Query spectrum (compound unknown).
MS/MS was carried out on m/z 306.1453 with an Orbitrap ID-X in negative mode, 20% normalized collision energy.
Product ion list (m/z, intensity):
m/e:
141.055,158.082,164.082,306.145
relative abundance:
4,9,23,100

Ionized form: [M-H]-. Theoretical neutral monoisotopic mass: 307.1532. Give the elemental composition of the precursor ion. C15H20N3O4-. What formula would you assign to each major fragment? 164.082 C8H10N3O-, 158.082 C7H12NO3-, 141.055 C7H9O3-. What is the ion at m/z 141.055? C7H9O3-. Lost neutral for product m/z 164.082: C7H10O3. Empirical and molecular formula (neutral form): C15H21N3O4. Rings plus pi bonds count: 7. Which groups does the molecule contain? carboxylic acid, amide, imidazole. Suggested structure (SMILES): O=C(O)CC1(NC(=O)C2CCc3cncn3C2)CCCOC1.
